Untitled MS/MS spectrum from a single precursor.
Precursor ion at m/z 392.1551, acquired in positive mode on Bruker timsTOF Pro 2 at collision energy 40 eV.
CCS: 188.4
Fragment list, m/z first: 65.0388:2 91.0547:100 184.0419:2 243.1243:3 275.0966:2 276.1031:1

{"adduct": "[M+H]+", "formula": "C21H21N5OS", "smiles": "N#Cc1cccc(CSc2nnc(N3CCOCC3)n2Cc2ccccc2)c1"}
